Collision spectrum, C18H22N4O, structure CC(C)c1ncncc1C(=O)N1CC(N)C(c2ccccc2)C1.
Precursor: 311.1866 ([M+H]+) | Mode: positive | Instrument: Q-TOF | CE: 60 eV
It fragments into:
>30%: 77.039 [C6H5+]	94.065	104.050 [C7H6N+]	121.077 [C7H9N2+]	128.062 [C10H8+]	129.070 [C10H9+]	131.060 [C8H7N2+]	149.071 [C8H9N2O+]
5-30%: 67.055	91.055 [C7H7+]	93.045 [C5H5N2+]	93.058	103.055 [C8H7+]	107.060 [C6H7N2+]	115.055 [C9H7+]	117.070 [C9H9+]	119.060 [C7H7N2+]	127.054 [C10H7+]	146.097 [C10H12N+]
